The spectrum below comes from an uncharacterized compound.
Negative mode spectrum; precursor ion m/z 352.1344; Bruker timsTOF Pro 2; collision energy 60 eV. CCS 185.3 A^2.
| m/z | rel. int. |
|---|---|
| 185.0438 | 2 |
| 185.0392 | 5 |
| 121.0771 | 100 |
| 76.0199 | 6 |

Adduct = [M-H]-
Precursor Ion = C16H22N3O4S-
Fragments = 185.0392 C7H9N2O2S-; 121.0771 C7H9N2-; 76.0199 C5H2N-
Formula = C16H23N3O4S
Rdbe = 7
Groups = carboxylic acid, sulfonamide, pyridine, pyrrolidine
Smiles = CN(C)c1ccc(S(=O)(=O)N2C(C(=O)O)CC3CCCCC32)cn1
